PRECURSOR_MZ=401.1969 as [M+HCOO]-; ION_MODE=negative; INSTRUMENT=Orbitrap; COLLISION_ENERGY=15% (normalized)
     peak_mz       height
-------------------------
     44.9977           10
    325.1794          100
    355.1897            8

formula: C22H28O4
precursor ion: C23H29O6-
fragments: 355.1897 C22H27O4-; 325.1794 C21H25O3-
neutral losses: CH2O2 (formic acid from the adduct) to 355.1897
smiles: CC1CC2C3CCC4=CC(=O)C=CC4(C)C3=CCC2(C)C1(O)C(=O)CO
name: vamorolone
